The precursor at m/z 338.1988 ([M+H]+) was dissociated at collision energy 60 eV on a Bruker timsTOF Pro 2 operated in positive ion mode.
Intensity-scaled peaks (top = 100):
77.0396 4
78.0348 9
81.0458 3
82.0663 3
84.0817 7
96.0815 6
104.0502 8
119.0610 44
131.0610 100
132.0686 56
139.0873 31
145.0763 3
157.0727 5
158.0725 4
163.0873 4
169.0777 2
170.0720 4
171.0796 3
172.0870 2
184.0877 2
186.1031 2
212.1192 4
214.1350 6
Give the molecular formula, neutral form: C19H23N5O. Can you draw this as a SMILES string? c1cc(CN2CCCCC2c2nnc(C3CCC3)o2)n2ccnc2c1. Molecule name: 2-(5-cyclobutyl-1,3,4-oxadiazol-2-yl)-1-({imidazo[1,2-a]pyridin-5-yl}methyl)piperidine.
